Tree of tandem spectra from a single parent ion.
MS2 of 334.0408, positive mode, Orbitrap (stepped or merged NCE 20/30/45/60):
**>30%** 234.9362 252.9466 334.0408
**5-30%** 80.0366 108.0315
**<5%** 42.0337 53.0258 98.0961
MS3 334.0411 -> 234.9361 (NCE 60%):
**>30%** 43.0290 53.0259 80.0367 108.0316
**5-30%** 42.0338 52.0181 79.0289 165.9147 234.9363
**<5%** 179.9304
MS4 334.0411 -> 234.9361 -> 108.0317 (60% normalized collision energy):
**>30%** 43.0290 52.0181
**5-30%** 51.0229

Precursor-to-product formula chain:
C11H17IN3O+ -(C6H13N)-> C5H4IN2O+ -(I)-> C5H4N2O+
{"adduct": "[M+H]+", "formula": "C11H16IN3O", "smiles": "CC1CCCN(C(=O)c2nn(C)cc2I)C1"}
